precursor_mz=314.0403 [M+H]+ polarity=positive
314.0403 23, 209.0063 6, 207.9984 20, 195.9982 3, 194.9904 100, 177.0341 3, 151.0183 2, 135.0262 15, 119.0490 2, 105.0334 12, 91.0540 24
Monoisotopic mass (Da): 313.0328. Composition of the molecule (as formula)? C17H12ClNOS. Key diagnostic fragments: 105.0334 = benzoyl. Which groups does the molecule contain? ketone; thioether; benzene ring; pyridine; aryl chloride. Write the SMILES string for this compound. c1cccc(C(=O)CSc2ccnc3cc(Cl)ccc23)c1. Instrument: Orbitrap ID-X. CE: 45% (normalized).
